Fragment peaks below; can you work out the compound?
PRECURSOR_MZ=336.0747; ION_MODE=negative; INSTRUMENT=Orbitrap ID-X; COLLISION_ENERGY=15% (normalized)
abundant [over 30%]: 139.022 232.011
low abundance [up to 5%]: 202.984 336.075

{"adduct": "[M-H]-", "formula": "C16H19NO3S2", "groups": "ketone, sulfonamide, benzene ring, thiophene", "smiles": "CC(=O)c1ccc(CCNS(=O)(=O)CCc2ccccc2)s1"}
